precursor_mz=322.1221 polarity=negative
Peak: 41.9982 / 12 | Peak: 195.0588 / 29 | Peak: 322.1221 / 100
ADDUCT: [M-H]-
FORMULA: C15H21N3O3S
SMILES: NC(=O)C1(O)CCN(C(=O)c2scnc2C2CCCC2)CC1
NAME: 1-(4-cyclopentyl-1,3-thiazole-5-carbonyl)-4-hydroxypiperidine-4-carboxamide
INSTRUMENT: Orbitrap ID-X
COLLISION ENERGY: 20% (normalized)
